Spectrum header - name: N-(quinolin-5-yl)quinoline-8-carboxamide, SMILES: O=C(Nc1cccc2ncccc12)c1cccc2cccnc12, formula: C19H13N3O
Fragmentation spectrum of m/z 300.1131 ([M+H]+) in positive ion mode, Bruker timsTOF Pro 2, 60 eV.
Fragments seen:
strong (>30%): 128.0499 [C9H6N+]
medium (5-30%): 101.0390 156.0449 [C10H6NO+] 77.0388 [C6H5+]
weak (<5%): 117.0579 146.0605 75.0234 171.0559 [C10H7N2O+]
CCS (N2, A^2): 170.2
